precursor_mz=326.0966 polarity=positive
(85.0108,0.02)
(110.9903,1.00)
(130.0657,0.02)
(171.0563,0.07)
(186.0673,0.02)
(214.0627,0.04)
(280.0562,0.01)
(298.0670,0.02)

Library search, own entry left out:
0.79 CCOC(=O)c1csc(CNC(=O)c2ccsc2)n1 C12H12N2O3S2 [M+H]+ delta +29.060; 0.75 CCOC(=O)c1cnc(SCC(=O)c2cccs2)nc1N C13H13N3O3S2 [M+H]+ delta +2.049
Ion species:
[M+H]+
Which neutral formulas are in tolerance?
C17H15N3O2S (+2.5 ppm), C16H17ClFNO3 (+3.8 ppm), C9H19F4N3OS2 (-3.8 ppm); 33 CHNOPSFCl formulas within 5 ppm
Elemental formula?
C17H15N3O2S
Annotated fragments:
214.0627 C11H8N3O2+, 171.0563 C10H7N2O+, 110.9903 C5H3OS+
Translate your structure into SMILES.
CCOc1ccc(-c2cccc(NC(=O)c3cccs3)c2)nn1
Compound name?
N-[3-(6-ethoxypyridazin-3-yl)phenyl]thiophene-2-carboxamide
MS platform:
Orbitrap ID-X
CE:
NCE 60%
